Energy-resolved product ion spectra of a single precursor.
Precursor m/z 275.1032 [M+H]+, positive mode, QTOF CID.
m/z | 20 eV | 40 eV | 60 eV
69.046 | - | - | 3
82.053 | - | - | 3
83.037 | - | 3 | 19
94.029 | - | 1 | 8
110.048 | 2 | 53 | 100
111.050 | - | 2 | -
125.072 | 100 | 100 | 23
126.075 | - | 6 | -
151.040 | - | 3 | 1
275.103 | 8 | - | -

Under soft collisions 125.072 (C6H9N2O+) leads; under hard collisions 110.048 (C5H6N2O+) leads.
Fragments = 125.072 C6H9N2O+; 110.048 C5H6N2O+
Formula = C14H14N2O4
Smiles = COc1ccc(C(=O)Nc2cnccc2OC)c(O)c1
